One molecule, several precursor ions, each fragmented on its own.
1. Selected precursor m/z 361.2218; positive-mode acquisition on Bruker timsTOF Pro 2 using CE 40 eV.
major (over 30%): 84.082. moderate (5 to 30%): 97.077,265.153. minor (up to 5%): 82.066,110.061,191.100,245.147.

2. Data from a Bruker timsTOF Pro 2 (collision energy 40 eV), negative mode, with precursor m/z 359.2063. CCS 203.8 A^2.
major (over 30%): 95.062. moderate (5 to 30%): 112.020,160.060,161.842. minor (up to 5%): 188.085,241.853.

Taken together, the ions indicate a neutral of 360.2145 from 361.2218 as [M+H]+, 360.2136 from 359.2063 as [M-H]-.
What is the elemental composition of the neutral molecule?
C17H27F3N4O
Fragment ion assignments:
from the [M-H]- precursor, 188.085 C10H10N3O-; 160.060 C7H8F2NO-; 95.062 C5H7N2-
Top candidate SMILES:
CCc1nccn1C1CCCN(C(=O)NC(C(C)CC)C(F)(F)F)C1
